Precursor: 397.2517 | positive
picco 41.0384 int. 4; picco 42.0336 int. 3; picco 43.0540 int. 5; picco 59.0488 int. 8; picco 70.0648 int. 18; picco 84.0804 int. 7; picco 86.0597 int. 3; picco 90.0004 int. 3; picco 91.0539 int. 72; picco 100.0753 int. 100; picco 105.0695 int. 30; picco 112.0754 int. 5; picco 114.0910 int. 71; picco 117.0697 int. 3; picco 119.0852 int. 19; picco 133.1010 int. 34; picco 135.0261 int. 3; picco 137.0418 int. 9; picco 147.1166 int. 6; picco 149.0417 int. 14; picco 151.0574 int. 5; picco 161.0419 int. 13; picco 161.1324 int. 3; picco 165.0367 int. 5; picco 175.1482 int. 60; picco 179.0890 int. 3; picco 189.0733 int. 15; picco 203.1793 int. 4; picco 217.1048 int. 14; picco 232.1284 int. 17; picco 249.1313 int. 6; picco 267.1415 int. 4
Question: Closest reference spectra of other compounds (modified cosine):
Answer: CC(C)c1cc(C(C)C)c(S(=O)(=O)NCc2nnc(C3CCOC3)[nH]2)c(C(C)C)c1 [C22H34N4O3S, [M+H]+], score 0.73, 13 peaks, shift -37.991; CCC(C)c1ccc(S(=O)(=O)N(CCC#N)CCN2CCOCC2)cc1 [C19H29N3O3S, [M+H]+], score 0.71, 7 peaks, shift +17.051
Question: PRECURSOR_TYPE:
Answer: [M+H]+
Question: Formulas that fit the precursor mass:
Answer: C20H38ClFO4 (+0.4 ppm), C21H36N2O3S (-0.6 ppm), C29H32O (-2.3 ppm), C16H31F3N6O2 (-4.1 ppm); 23 CHNOPSFCl formulas within 5 ppm
Question: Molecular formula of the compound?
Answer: C21H36N2O3S
Question: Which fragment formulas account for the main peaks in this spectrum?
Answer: 114.0910 C6H12NO+; 100.0753 C5H10NO+; 91.0539 C7H7+; 70.0648 C4H8N+; 59.0488 C3H7O+
Question: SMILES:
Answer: O1CCN(CCNS(=O)(=O)c2c(C(C)C)cc(C(C)C)cc2C(C)C)CC1
Question: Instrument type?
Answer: Orbitrap ID-X
Question: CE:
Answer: 60% (normalized)
